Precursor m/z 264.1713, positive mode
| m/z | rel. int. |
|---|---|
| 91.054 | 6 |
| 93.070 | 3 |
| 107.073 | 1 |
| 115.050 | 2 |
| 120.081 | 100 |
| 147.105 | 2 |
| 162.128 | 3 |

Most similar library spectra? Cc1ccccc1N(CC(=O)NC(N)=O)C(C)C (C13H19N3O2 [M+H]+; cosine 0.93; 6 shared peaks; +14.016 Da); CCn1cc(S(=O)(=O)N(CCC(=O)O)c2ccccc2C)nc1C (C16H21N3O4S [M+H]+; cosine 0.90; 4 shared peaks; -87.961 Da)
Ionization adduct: [M+H]+
Formulas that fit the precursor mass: C11H22FN3O3 (-1.9 ppm), C14H21N3O2 (+2.5 ppm), C7H18FN9O (+8.3 ppm); 7 CHNOPSFCl formulas within 10 ppm
What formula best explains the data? C14H21N3O2
Parent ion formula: C14H22N3O2+
Exam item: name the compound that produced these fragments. 3-methyl-1-{2-[(2-methylphenyl)(propan-2-yl)amino]acetyl}urea
SMILES: CNC(=O)NC(=O)CN(c1ccccc1C)C(C)C
Instrument: Bruker timsTOF Pro 2
CE: 40 eV
Collision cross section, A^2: 162.4
